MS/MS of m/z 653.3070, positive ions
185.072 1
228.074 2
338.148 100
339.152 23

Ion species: [2M+Na]+
Mass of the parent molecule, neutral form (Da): 315.1583
Formula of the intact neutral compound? C17H21N3O3
PRECURSOR_FORMULA: C34H42N6NaO6+
Fragment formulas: 338.148 C17H21N3NaO3+
Structure, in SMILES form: c1cc(-c2nnc(NC(=O)C3CCCCC3)o2)ccc1OCC
Instrument: Bruker timsTOF Pro 2
Energy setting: 60 eV
CCS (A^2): 280.4
